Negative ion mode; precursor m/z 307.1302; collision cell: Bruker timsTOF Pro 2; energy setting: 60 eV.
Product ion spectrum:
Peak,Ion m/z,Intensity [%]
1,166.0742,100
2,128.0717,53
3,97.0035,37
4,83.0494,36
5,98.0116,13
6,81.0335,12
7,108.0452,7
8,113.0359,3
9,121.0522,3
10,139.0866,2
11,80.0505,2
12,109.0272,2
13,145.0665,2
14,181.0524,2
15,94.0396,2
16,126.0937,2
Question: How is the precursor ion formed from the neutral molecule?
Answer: [M-H]-
Question: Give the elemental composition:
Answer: C15H20N2O5
Question: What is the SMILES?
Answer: Cc1ccoc1C(=O)N(C)CC(=O)N1CCCC(C(=O)O)C1
